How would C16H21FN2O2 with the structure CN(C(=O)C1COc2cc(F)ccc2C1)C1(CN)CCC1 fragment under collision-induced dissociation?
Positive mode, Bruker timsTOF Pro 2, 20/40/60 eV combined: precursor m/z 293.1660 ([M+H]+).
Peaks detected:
Peak m/z | Abundance (%) | label
77.0398 | 6 | 
84.0820 | 27 | C5H10N+
98.0975 | 5 | C6H12N+
103.0555 | 28 | 
123.0614 | 27 | C8H8F+
151.0560 | 37 | C9H8FO+
179.0515 | 4 | C10H8FO2+
196.0783 | 2 | C10H11FNO2+
262.1244 | 49 | C15H17FNO2+
276.1400 | 2 | C16H19FNO2+
293.1670 | 100 | C16H22FN2O2+
CCS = 166.5
